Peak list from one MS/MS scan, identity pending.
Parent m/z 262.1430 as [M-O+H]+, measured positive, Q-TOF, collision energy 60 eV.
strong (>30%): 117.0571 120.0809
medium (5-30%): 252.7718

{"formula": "C15H19NO4", "smiles": "O=C(NCC(C(=O)O)c1ccccc1)C1CCCOC1"}
